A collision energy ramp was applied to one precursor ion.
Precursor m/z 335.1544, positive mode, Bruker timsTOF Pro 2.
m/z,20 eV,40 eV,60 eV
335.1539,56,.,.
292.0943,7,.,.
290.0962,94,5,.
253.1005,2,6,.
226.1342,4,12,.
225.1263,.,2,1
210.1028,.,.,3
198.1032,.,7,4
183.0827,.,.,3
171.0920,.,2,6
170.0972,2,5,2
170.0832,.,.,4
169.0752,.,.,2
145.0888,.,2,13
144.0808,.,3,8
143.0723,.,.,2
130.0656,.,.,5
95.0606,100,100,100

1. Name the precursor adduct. [M+H]+
2. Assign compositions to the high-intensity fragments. 290.0962 C14H16N3O2S+, 226.1342 C14H16N3+, 145.0888 C10H11N+, 95.0606 C5H7N2+
3. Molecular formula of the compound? C16H22N4O2S
4. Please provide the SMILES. CN(C)S(=O)(=O)c1ccc2c(c1)N(Cc1nccn1C)CCC2
